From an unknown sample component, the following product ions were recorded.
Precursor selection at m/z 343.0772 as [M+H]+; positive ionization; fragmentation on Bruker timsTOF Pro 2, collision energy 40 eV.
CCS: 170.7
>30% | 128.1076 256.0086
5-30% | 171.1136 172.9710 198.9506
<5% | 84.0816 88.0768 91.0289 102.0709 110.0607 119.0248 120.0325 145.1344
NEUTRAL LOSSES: C4H9NO (morpholine) to 256.0086
FORMULA: C13H19BrN4O2
SMILES: CC(CN1CCOCC1)NC(=O)Nc1ccncc1Br
